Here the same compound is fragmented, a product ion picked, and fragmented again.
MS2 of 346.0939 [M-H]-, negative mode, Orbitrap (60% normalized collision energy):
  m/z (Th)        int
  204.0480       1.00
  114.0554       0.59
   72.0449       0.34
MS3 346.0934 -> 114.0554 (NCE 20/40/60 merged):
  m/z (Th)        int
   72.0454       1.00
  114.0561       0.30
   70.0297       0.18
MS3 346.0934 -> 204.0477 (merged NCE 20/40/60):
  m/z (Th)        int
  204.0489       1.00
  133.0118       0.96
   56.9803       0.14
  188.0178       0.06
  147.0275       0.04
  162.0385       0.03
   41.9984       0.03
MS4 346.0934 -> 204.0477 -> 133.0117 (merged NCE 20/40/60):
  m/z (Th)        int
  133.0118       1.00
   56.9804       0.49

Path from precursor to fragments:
C18H20NO2S2- -(C13H12S2)-> C5H8NO2-
C18H20NO2S2- -(C7H10OS)-> C11H10NOS- -(C3H5NO)-> C8H5S-
1. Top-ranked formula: C18H21NO2S2
2. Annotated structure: O=C(CSCc1ccccc1)NCC1(O)CCCc2sccc21
